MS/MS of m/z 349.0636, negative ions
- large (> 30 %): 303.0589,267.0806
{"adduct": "[M+HCOO]-", "formula": "C12H17ClN2O3S", "smiles": "CC(C)NS(=O)(=O)c1ccc(NC(=O)C(C)Cl)cc1", "instrument": "Orbitrap ID-X", "collision_energy": "stepped or merged NCE 20/45/60"}
